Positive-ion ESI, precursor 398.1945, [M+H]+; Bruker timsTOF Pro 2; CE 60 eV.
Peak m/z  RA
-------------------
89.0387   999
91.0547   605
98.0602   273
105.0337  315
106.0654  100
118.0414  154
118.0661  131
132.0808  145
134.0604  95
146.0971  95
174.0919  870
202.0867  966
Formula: C19H23N7O3
Rdbe: 12
Groups: amide; lactam; benzene ring; piperazine
Name: 1-[(4-{4-[2-(1H-1,2,3,4-tetrazol-1-yl)acetyl]piperazine-1-carbonyl}phenyl)methyl]pyrrolidin-2-one
Smiles: O=C(Cn1cnnn1)N1CCN(C(=O)c2ccc(CN3CCCC3=O)cc2)CC1
